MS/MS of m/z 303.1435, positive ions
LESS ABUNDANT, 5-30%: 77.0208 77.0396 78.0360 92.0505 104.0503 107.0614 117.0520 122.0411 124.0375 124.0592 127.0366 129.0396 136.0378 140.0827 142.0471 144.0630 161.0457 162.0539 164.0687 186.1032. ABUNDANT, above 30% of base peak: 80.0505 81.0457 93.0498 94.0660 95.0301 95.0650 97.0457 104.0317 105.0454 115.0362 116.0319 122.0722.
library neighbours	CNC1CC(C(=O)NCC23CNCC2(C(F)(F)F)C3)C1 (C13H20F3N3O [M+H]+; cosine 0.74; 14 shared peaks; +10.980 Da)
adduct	[M+H]+
candidate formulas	C13H17F3N4O (+2.6 ppm), C16H16F2N4 (+6.4 ppm), C12H21F3O5 (+7.0 ppm); 33 CHNOPSFCl formulas within 10 ppm
formula	C13H17F3N4O
rdbe	6
groups	alcohol; secondary amine; piperidine; pyrrolidine; pyrimidine; trifluoromethyl
smiles	Cc1cc(NCC23CNCC2(C(F)(F)F)C3)nc(CO)n1
instrument	Bruker timsTOF Pro 2
collision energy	60 eV
ccs	169.0
